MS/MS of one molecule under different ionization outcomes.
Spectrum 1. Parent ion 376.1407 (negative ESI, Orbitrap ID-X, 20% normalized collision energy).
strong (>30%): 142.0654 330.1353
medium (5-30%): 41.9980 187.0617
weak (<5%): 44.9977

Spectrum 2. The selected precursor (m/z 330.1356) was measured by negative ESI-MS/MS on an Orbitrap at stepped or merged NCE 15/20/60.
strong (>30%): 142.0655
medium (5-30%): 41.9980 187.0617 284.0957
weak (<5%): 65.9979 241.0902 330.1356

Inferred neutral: 331.1425 from 376.1407 as [M+HCOO]-, 331.1429 from 330.1356 as [M-H]-
1. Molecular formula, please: C19H17N5O
2. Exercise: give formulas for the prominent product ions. from the [M+HCOO]- precursor, 330.1353 C19H16N5O-, 187.0617 C9H7N4O-, 142.0654 C10H8N-, 41.9980 CNO-
3. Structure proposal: O=C(NCCc1nnc2ccccn12)Nc1cccc2ccccc12
4. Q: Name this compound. 1-naphthalen-1-yl-3-[2-([1,2,4]triazolo[4,3-a]pyridin-3-yl)ethyl]urea
